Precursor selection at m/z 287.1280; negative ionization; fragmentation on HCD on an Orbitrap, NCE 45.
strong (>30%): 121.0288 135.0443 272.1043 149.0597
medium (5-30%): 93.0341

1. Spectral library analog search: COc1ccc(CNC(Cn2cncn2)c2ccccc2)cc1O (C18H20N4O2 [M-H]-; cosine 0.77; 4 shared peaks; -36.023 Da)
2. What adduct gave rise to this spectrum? [M-H]-
3. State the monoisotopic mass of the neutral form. 288.1362
4. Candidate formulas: C18H21FS (+1.7 ppm), C10H17FN6O3 (+2.3 ppm), C17H20O4 (-3.1 ppm), C9H22ClFN4O3 (-4.1 ppm); 12 CHNOPSFCl formulas within 5 ppm
5. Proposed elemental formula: C17H20O4
6. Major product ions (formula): 272.1043 C16H16O4-; 149.0597 C9H9O2-; 135.0443 C8H7O2-; 121.0288 C7H5O2-; 93.0341 C6H5O-
7. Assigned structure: COc1ccc(CCC(O)c2cccc(O)c2)cc1OC
8. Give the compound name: (R)-3-(3-(3,4-DIMETHOXYPHENYL)-1-HYDROXYPROPYL)PHENOL
